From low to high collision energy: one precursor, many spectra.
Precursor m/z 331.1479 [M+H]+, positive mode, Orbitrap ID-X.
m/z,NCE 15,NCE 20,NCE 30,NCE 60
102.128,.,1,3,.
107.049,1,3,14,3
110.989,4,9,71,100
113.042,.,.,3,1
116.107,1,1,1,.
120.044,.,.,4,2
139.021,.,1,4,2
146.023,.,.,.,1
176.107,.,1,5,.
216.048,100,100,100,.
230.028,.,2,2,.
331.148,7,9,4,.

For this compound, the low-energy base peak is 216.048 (C12H10NOS+) and the high-energy base peak is 110.989 (C5H3OS+).
Q: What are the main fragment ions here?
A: 216.048 C12H10NOS+; 110.989 C5H3OS+
Q: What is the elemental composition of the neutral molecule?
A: C18H22N2O2S
Q: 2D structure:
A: CC1CN(Cc2ccc(NC(=O)c3cccs3)cc2)CC(C)O1
